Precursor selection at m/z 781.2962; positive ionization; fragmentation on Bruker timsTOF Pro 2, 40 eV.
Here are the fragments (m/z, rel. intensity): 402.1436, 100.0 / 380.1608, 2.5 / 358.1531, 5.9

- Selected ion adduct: [2M+Na]+
- What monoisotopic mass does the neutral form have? 379.1532
- Molecular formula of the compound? C21H21N3O4
- Which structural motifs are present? amide, benzene ring, morpholine
- Assigned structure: CC1CN(C(=O)Cn2nc(-c3ccccc3)oc2=O)CC(c2ccccc2)O1
- What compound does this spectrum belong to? 3-[2-(2-methyl-6-phenylmorpholin-4-yl)-2-oxoethyl]-5-phenyl-2,3-dihydro-1,3,4-oxadiazol-2-one
